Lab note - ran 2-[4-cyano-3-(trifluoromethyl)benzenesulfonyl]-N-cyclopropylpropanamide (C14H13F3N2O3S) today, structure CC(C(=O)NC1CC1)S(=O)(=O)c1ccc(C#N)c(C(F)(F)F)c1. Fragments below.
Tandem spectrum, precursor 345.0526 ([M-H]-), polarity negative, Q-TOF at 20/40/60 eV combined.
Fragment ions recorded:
138.035=24;150.016=27;165.046=35;170.023=193;178.048=79;183.019=38;184.027=43;185.046=58;198.054=194;205.059=62;225.065=1000;281.091=26
Collision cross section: 170.3
